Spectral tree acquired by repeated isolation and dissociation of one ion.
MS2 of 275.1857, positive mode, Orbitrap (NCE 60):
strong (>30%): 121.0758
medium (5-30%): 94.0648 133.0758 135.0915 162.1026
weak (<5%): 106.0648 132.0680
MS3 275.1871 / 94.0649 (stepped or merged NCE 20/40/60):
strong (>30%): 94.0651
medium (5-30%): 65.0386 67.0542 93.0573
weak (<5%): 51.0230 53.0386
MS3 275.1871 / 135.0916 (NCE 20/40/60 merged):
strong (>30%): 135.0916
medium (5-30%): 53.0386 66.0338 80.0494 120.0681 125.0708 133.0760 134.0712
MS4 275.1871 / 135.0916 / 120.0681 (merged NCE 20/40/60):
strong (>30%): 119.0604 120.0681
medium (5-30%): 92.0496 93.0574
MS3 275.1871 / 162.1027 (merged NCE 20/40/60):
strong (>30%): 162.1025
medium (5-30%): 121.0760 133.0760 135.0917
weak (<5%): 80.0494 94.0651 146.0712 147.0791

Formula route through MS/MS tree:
C15H23N4O+, minus C9H15N3O gives C6H8N+
C15H23N4O+, minus C7H12N2O gives C8H11N2+, minus CH3 gives C7H8N2+
C15H23N4O+, minus C6H11NO gives C9H12N3+
ADDUCT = [M+H]+
FORMULA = C15H22N4O
NAME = 2-(4-amino-5,6,7,8-tetrahydro-1,6-naphthyridin-6-yl)-N-(cyclobutylmethyl)acetamide
SMILES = Nc1ccnc2c1CN(CC(=O)NCC1CCC1)CC2
